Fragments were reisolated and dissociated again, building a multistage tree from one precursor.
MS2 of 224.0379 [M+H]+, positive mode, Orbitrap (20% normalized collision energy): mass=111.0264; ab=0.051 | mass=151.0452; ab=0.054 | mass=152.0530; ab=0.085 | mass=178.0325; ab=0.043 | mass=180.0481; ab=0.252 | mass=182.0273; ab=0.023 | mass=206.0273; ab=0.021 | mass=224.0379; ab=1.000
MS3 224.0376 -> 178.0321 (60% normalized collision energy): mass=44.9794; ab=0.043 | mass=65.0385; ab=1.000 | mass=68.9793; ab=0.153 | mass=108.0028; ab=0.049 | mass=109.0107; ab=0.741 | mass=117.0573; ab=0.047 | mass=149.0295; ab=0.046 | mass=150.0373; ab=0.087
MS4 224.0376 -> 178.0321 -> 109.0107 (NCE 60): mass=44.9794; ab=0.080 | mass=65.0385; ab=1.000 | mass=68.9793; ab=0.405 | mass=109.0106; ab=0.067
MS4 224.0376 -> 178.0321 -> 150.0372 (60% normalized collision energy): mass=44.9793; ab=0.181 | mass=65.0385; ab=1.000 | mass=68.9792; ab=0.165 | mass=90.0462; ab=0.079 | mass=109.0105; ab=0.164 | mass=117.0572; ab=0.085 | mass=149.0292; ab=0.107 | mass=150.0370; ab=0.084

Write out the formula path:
C10H10NO3S+ -(CH2O2)-> C9H8NOS+ -(CO)-> C8H8NS+
Formula	C10H9NO3S
Smiles	Cc1nc(-c2cc(C(=O)O)oc2C)cs1
Name	5-methyl-4-(2-methyl-1,3-thiazol-4-yl)furan-2-carboxylic acid
